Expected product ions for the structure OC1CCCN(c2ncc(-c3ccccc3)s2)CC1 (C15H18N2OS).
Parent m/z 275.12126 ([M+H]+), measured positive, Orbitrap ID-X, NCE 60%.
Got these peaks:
79.05389,22 [C6H7+]|91.05390,34
130.06485,33|135.02596,72
162.03689,70 [C9H8NS+]|189.04785,47 [C10H9N2S+]
203.06353,100 [C11H11N2S+]|229.07944,21 [C13H13N2S+]
